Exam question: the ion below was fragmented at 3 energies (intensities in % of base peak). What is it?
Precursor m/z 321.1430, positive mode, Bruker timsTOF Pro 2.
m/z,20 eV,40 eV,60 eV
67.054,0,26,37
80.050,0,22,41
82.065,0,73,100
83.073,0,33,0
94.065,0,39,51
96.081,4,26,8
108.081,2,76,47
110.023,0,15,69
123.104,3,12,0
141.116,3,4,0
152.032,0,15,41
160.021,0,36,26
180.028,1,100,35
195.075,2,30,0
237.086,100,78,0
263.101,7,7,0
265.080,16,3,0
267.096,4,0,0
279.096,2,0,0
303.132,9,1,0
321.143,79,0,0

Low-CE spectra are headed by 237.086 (C9H12F3N2O2+); high-CE spectra are headed by 82.065 (C5H8N+).
{"adduct": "[M+H]+", "fragments": "265.080 C10H12F3N2O3+, 237.086 C9H12F3N2O2+, 195.075 C7H10F3N2O+, 180.028 C6H5F3NO2+, 152.032 C5H5F3NO+, 123.104 C8H13N+, 110.023 C5H4NO2+, 108.081 C7H10N+", "formula": "C14H19F3N2O3", "smiles": "CC1CN(C2CC(=O)N(CC(F)(F)F)C2=O)CC(C2CC2)O1"}
